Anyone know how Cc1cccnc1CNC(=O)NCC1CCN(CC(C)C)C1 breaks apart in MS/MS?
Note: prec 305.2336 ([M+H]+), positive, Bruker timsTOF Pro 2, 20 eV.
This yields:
123.0920 18 C7H11N2+
149.0718 5 C8H9N2O+
183.1500 100 C10H19N2O+
305.2343 5 C17H29N4O+
Collision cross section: 175.0
